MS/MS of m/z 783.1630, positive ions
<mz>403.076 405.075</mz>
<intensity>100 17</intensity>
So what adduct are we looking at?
[2M+Na]+
Composition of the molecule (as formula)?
C17H20N2O4S2
For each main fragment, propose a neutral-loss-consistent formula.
403.076 C17H20N2NaO4S2+
Instrument:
Bruker timsTOF Pro 2
Which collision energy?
stepped 20/40/60 eV
Collision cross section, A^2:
274.1
